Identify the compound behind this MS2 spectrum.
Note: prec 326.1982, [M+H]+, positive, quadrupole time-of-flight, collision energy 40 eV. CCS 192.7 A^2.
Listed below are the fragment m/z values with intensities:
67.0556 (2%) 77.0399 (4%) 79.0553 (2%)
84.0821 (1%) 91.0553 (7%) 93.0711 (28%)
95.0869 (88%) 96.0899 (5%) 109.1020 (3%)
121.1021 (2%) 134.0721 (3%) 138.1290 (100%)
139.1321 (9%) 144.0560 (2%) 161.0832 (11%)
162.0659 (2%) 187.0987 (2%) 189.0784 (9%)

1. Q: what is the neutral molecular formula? C18H23N5O
2. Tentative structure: CC(NCC1CC=CCC1)C(=O)Nc1ccc(-n2cncn2)cc1
3. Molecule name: 2-{[(cyclohex-3-en-1-yl)methyl]amino}-N-[4-(1H-1,2,4-triazol-1-yl)phenyl]propanamide
